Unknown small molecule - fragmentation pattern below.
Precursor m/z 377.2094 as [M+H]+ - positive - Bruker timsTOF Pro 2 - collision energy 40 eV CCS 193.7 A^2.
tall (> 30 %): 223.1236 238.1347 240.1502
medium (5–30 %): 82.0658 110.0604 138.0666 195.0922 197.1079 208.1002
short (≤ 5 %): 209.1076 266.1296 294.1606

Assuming [M+H]+, subtracting the adduct gives 377.2094 - 1.0073 = 376.2021 Da for the neutral.
Formula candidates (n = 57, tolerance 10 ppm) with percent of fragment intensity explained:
C18H25FN6O2 -0.5 ppm, 91%
C19H29N4O2P -1.8 ppm, 91%
C21H24N6O +2.6 ppm, 94%
The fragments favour C21H24N6O (+2.6 ppm; RDBE 13).
Assigned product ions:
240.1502 C15H18N3+, loss of C6H7N3O
238.1347 C15H16N3+, loss of C6H9N3O
223.1236 C15H15N2+, loss of C6H10N4O
197.1079 C13H13N2+, loss of C8H12N4O
138.0666 C6H8N3O+, loss of C15H17N3
110.0604 C6H8NO+, loss of C15H17N5
82.0658 C5H8N+, loss of C16H17N5O
Annotation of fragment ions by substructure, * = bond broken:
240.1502 *N1CCC(c2nccc(-c3ccccc3)n2)CC1
238.1347 *N1CCC(c2nccc(-c3ccccc3)n2)CC1
223.1236 *CCC(CC*)c1nccc(-c2ccccc2)n1
138.0666 *C(=O)CCCc1c[nH]nn1
Conclusion: 1-[4-(4-phenylpyrimidin-2-yl)piperidin-1-yl]-4-(1H-1,2,3-triazol-4-yl)butan-1-one, C21H24N6O, O=C(CCCc1c[nH]nn1)N1CCC(c2nccc(-c3ccccc3)n2)CC1.
